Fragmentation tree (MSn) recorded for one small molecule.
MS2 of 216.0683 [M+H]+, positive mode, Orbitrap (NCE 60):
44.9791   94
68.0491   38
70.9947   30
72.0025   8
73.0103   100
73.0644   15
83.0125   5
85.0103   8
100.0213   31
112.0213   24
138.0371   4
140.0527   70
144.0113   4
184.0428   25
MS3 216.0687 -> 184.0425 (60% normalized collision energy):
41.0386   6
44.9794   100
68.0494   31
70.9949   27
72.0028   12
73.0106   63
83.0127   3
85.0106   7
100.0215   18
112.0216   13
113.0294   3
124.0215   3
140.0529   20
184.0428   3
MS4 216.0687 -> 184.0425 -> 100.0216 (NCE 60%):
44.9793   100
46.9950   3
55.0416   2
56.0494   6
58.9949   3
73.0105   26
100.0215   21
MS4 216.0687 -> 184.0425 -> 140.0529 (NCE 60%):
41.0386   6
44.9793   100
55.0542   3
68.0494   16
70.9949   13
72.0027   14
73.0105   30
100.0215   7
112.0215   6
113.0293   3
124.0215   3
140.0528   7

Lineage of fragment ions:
C9H14NO3S+ -(CH4O)-> C8H10NO2S+ -(C4H4O2)-> C4H6NS+
C9H14NO3S+ -(CH4O)-> C8H10NO2S+ -(CO2)-> C7H10NS+
- What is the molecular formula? C9H13NO3S
- SMILES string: COC(C)(C)c1nc(C)c(C(=O)O)s1
- Record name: 2-(2-methoxypropan-2-yl)-4-methyl-1,3-thiazole-5-carboxylic acid
